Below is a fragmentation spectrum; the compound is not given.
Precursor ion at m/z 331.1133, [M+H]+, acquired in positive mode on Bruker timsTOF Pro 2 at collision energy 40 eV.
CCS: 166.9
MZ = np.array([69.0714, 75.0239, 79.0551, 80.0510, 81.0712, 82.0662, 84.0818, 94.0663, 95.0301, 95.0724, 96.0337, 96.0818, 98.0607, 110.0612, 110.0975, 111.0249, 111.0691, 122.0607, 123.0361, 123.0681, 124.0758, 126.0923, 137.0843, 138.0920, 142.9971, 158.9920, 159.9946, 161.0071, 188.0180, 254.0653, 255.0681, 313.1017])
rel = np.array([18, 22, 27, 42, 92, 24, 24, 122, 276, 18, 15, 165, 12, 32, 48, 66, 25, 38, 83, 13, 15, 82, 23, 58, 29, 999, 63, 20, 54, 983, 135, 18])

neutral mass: 330.1050
precursor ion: C14H20FN2O4S+
fragments: 254.0653 C12H13FNO2S+; 158.9920 C6H4FO2S+; 96.0818 C6H10N+; 95.0301 C6H4F+; 81.0712 C6H9+
diagnostic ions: 84.0818 = tetrahydropyridinium (piperidine type)
formula: C14H19FN2O4S
rdbe: 6
groups: amide; alcohol; sulfonamide; benzene ring; piperidine; aryl fluoride
smiles: CNC(=O)CC1(O)CCCN(S(=O)(=O)c2ccccc2F)C1
